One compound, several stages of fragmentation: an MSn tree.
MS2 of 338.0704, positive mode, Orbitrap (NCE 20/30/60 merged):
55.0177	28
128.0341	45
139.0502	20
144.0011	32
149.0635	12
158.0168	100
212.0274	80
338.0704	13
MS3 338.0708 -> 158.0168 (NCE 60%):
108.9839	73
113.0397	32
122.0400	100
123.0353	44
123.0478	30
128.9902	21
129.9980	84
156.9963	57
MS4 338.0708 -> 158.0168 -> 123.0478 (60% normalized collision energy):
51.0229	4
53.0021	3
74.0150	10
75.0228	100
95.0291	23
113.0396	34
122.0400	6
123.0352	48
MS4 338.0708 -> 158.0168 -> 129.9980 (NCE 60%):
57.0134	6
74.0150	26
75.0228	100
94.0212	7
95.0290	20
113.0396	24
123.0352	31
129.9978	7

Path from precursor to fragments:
C15H14ClFN3O3+ -(C8H8N2O3)-> C7H6ClFN+ -(Cl)-> C7H6FN+
C15H14ClFN3O3+ -(C8H8N2O3)-> C7H6ClFN+ -(CH2N)-> C6H4ClF+
Question: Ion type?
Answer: [M+H]+
Question: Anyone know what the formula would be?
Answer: C15H13ClFN3O3
Question: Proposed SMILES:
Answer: Cc1cc(C(=O)N2CC(C(=O)Nc3ccc(F)c(Cl)c3)C2)no1
